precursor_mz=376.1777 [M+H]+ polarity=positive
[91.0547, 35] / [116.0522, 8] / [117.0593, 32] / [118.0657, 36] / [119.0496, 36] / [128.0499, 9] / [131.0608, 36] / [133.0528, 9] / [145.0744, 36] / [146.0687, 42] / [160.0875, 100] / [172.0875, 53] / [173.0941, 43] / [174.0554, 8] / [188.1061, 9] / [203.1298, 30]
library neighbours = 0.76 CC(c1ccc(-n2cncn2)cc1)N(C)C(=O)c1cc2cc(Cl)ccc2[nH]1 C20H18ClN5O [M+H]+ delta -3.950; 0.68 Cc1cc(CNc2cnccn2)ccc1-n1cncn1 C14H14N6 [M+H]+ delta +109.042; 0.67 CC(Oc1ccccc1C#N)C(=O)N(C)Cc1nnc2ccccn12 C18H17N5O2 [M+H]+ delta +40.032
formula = C21H21N5O2
smiles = COc1ccc2cc(C(=O)N(C)C(C)c3ccc(-n4cncn4)cc3)[nH]c2c1
instrument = Bruker timsTOF Pro 2
collision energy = 60 eV
ccs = 205.2
